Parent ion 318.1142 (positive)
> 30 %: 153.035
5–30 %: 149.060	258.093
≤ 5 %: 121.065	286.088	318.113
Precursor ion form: [M+H]+. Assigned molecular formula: C17H16FNO4. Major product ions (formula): 258.093 C15H13FNO2+; 153.035 C8H6FO2+. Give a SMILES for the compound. COC(=O)C(NC(=O)c1cc(F)ccc1OC)c1ccccc1. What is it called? methyl 2-[(5-fluoro-2-methoxyphenyl)formamido]-2-phenylacetate. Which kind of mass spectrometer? Bruker timsTOF Pro 2. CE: 20 eV. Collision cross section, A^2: 169.5.
